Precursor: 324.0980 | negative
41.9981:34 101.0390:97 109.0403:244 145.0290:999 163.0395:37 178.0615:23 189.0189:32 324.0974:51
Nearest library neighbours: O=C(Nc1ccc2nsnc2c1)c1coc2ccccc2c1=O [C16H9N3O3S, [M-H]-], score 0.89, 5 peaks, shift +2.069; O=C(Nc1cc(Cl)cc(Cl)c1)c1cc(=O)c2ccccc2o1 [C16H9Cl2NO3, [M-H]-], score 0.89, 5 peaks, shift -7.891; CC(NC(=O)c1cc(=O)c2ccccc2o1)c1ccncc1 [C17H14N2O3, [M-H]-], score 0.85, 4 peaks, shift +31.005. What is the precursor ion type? [M-H]-. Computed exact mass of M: 325.1063. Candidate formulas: C12H16ClN7O2 (-0.4 ppm), C17H15N3O4 (-3.0 ppm), C15H14F3N3O2 (+4.5 ppm); 28 CHNOPSFCl formulas within 5 ppm. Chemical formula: C17H15N3O4. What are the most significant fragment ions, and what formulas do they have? 145.0290 C9H5O2-; 109.0403 C5H5N2O-; 101.0390 C8H5-; 41.9981 CNO-. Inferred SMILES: Cc1ccc(=O)n(CCNC(=O)c2cc(=O)c3ccccc3o2)n1. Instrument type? Orbitrap ID-X. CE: merged NCE 20/30/60.
